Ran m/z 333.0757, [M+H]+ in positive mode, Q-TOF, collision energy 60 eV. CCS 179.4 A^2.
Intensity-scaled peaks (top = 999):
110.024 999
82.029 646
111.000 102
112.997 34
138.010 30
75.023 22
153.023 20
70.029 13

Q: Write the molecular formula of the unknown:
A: C15H13ClN4O3
Q: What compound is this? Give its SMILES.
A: Cc1cc(C(=O)NC(C)c2nc(-c3ccc(Cl)cc3)no2)on1
